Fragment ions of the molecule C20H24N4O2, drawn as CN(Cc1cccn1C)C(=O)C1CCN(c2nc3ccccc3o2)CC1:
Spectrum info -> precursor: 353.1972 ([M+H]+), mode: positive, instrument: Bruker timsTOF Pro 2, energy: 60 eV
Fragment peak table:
MZ:94.0658 intensity:100
MZ:147.0560 intensity:11
MZ:93.0579 intensity:8
MZ:173.0717 intensity:4
